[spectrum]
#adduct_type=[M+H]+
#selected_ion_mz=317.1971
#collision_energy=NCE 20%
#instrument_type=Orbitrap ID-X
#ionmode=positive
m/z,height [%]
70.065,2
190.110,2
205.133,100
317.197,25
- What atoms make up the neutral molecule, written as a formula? C17H24N4O2
- Give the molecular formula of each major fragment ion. 205.133 C12H17N2O+
- Canonical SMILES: COc1ccccc1N1CCN(Cc2nc(C(C)C)no2)CC1
- Identified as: 1-(2-methoxyphenyl)-4-{[3-(propan-2-yl)-1,2,4-oxadiazol-5-yl]methyl}piperazine
